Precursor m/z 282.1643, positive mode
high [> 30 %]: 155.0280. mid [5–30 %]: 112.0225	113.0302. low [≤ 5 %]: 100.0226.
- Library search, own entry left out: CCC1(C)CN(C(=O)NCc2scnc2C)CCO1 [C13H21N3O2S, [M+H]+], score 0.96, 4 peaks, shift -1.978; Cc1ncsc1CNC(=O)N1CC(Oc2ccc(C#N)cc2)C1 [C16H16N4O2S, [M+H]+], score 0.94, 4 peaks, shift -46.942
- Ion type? [M+H]+
- Formulas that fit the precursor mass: C14H23N3OS (+3.0 ppm), C13H28ClNOS (-3.5 ppm), C16H24ClNO (+8.5 ppm), C11H27N3OS2 (-9.0 ppm); 15 CHNOPSFCl formulas within 10 ppm
- Neutral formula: C14H23N3OS
- What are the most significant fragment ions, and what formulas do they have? 155.0280 C6H7N2OS+; 113.0302 C5H7NS+; 112.0225 C5H6NS+
- Structure, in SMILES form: Cc1ncc(CNC(=O)N(C2CC2)C(C)C(C)C)s1
- MS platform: Bruker timsTOF Pro 2
- Which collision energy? 40 eV
- CCS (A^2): 171.7
